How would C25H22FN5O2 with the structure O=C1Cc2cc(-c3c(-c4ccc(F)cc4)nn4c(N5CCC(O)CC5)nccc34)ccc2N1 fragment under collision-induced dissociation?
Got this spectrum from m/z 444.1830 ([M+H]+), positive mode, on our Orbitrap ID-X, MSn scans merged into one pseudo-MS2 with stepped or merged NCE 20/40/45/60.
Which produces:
above 30% of base peak: m/z 444.1827 372.1250
5-30%: m/z 426.1719 398.1410 251.0925 223.0977 288.0936 305.1396 277.1083 261.0820 194.0711 196.0867
